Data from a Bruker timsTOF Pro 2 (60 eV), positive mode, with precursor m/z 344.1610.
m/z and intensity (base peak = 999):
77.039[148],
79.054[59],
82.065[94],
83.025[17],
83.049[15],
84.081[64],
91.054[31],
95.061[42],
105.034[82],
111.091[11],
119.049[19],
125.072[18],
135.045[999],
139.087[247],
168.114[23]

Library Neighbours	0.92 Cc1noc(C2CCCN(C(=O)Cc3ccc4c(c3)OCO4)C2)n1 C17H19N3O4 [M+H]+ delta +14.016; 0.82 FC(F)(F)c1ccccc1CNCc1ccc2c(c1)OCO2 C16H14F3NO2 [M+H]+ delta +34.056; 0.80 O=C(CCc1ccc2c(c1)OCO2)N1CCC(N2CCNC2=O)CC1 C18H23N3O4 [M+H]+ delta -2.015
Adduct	[M+H]+
Candidate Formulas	C18H21N3O4 (+1.5 ppm), C21H20F3N (-3.1 ppm), C19H22FN3S (+5.5 ppm), C16H20F3N3O2 (+8.6 ppm); 52 CHNOPSFCl formulas within 10 ppm
Formula	C18H21N3O4
Fragments	139.087 C7H11N2O+; 135.045 C8H7O2+; 77.039 C6H5+
Diagnostic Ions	135.045 = methylenedioxybenzyl or methoxybenzoyl; 91.054 = benzyl/tropylium; 84.081 = tetrahydropyridinium (piperidine type); 77.039 = phenyl
Rdbe	10
Groups	amide, benzene ring, piperidine
Smiles	Cc1noc(C2CCCN(C(=O)CCc3ccc4c(c3)OCO4)C2)n1
